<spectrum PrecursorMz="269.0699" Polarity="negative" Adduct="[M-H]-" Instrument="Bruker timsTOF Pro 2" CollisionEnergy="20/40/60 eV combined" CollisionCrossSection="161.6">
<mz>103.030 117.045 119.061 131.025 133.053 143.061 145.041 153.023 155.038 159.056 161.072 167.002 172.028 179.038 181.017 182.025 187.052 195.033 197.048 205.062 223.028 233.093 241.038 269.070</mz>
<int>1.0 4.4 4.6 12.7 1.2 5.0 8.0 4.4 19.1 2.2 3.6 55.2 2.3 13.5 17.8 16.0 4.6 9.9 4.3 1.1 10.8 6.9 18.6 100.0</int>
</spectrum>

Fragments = 241.038 C10H10ClN2O3-, 167.002 C7H4ClN2O-, 155.038 C7H8ClN2-
Neutral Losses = C2H4 (ethylene) to 241.038
Formula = C12H15ClN2O3
Groups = ester; amide; aniline nitrogen; benzene ring; aryl chloride
Name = ethyl 2-[(2-chloro-5-acetamidophenyl)amino]acetate
Smiles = CCOC(=O)CNc1cc(NC(C)=O)ccc1Cl
